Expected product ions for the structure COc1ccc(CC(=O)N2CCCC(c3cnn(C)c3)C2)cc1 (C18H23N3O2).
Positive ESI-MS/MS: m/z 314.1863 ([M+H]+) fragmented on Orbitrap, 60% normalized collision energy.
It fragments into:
tall [above 30% of base peak]: 121.065 [C8H9O+] 95.060 [C5H7N2+]. medium [5-30%]: 149.107 [C9H13N2+] 84.081 [C5H10N+] 70.065 [C4H8N+] 166.134 [C9H16N3+]. short [below 5%]: 83.060 [C4H7N2+] 137.107 [C8H13N2+] 67.054 [C5H7+] 108.080 [C7H10N+] 91.054 [C7H7+] 150.091 [C9H12NO+].
